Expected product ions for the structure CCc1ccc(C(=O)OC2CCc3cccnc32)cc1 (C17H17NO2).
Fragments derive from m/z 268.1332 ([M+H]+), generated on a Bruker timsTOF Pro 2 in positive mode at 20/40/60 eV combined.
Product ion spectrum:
91.055:19 "C7H7+"
117.058:23 "C8H7N+"
118.066:100 "C8H8N+"
CCS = 165.3
